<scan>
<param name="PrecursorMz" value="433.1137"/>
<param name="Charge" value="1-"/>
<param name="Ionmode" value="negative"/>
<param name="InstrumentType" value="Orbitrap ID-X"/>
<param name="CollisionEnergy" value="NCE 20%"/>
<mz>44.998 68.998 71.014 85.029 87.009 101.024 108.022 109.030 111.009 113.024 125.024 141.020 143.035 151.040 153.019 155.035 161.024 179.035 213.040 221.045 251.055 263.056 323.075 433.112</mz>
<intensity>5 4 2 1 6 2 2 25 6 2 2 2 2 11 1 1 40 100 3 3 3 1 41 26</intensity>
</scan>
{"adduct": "[M-H]-", "neutral_mass": "434.1213", "precursor_ion": "C21H21O10-", "fragments": "179.035 C9H7O4-; 161.024 C9H5O3-; 109.030 C6H5O2-", "formula": "C21H22O10", "rdbe": "11", "class": "Saccharolipids", "groups": "ester; ketone; phenol; alcohol; glycoside; benzene ring", "smiles": "OC1C(COC(=O)C=CC2(O)C=CC(=O)C=C2)OC(Oc2ccc(O)cc2)C(O)C1O", "name": "Robustaside D"}
